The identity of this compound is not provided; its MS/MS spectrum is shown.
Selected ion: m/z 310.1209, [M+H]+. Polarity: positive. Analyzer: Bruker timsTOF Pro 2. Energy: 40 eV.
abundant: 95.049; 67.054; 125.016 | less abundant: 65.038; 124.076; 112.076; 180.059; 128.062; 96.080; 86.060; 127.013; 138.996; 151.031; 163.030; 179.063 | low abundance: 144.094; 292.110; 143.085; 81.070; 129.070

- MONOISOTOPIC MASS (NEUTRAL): 309.1132
- Precursor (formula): C16H21ClNO3+
- Formula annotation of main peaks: 125.016 C7H6Cl+; 124.076 C7H10NO+; 95.049 C6H7O+; 67.054 C5H7+; 65.038 C5H5+
- What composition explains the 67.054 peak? C5H7+
- Which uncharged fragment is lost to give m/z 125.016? C9H15NO3
- Any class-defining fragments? 125.016 = chlorobenzyl
- Neutral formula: C16H20ClNO3
- rdbe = 7
- Functional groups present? amide, alcohol, benzene ring, pyrrolidine, aryl chloride
- Structural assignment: CC1(O)CC(C(=O)N2CCC(O)C2c2ccc(Cl)cc2)C1
